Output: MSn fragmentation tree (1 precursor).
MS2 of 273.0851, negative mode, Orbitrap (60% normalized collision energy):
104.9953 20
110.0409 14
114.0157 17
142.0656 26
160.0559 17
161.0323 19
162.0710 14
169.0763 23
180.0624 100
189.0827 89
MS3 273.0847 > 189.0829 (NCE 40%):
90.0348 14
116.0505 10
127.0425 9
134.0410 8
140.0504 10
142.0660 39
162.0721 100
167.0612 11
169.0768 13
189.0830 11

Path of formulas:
C12H12F3N2O2- -(CH2F2O2)-> C11H10FN2-
1. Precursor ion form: [M-H]-
2. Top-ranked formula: C12H13F3N2O2
3. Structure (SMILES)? O=C(O)C1CCN(c2ccc(C(F)(F)F)cn2)CC1
